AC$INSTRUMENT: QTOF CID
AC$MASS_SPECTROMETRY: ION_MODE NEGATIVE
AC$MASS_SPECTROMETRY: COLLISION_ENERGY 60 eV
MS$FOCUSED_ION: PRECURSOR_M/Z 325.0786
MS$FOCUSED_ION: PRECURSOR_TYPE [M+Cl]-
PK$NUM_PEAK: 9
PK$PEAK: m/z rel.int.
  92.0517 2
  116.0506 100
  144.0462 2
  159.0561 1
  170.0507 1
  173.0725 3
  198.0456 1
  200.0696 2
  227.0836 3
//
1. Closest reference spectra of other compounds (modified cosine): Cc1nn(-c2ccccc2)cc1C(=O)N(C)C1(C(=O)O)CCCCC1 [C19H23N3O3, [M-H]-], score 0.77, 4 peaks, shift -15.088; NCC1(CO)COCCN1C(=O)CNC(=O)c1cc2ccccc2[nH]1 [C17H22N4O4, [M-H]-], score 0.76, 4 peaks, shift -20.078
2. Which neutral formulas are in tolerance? C15H18N2O2S (+1.0 ppm), C13H20FO4P (+3.0 ppm), C17H19ClO2 (+6.3 ppm); 37 CHNOPSFCl formulas within 10 ppm
3. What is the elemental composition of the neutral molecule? C15H18N2O2S
4. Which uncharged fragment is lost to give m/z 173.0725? C5H9ClOS
5. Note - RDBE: 8
6. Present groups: amide; alcohol; thioether; benzene ring; indole
7. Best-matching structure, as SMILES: O=C(NCC1(O)CCSCC1)c1cc2ccccc2[nH]1
